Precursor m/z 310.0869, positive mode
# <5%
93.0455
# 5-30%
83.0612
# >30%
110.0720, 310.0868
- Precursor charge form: [M+H]+
- Write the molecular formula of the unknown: C13H15N3O4S
- Write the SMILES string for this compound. COC(=O)c1ccc(S(=O)(=O)Nc2cc(C)nn2C)cc1
- Instrument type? Bruker timsTOF Pro 2
- Energy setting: stepped 20/40/60 eV
